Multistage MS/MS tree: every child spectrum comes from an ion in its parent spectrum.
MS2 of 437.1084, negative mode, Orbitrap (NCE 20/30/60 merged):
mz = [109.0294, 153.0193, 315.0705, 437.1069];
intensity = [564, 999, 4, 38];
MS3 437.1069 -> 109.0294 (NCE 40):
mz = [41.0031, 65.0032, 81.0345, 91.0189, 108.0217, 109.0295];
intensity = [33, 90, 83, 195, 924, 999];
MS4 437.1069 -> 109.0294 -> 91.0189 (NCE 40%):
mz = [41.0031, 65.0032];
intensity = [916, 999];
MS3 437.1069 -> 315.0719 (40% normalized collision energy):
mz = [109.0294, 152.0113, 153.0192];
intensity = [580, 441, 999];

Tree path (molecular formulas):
C20H21O11- -(C14H16O9)-> C6H5O2- -(H2O)-> C6H3O-
Which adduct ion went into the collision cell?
[M-H]-
Provide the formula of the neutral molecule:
C20H22O11
Which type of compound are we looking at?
Organooxygen compounds / Carbohydrates and carbohydrate conjugates
Resolved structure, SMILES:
O(Cc1ccc(OC2OC(CO)C(O)C(O)C2O)c(O)c1)C(=O)c1ccc(O)c(O)c1
What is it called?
Oreganol
